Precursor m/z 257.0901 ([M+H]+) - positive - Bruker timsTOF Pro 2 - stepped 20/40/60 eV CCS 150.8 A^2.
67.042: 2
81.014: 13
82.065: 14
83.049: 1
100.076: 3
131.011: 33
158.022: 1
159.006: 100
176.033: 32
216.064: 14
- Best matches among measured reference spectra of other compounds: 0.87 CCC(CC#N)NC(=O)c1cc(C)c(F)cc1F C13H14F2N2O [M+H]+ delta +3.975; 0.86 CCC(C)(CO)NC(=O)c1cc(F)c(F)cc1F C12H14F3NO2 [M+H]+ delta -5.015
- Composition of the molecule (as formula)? C12H11F3N2O
- Annotated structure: CCC(CC#N)NC(=O)c1cc(F)c(F)cc1F
